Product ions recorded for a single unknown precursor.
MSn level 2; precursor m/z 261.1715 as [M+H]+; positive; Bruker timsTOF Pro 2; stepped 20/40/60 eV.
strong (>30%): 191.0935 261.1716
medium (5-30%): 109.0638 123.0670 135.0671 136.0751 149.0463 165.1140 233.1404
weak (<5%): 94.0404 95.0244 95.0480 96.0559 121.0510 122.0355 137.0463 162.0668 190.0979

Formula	C14H20N4O
Groups	amide; pyrrolidine; pyrimidine
Smiles	O=C(CC1CCC1)Nc1cncnc1N1CCCC1
